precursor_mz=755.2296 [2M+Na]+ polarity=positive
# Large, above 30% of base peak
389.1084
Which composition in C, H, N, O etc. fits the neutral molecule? C18H17F3N2O3
Double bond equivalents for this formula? 10
Which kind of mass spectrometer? Bruker timsTOF Pro 2
CE: 40 eV
Collision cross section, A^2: 276.7
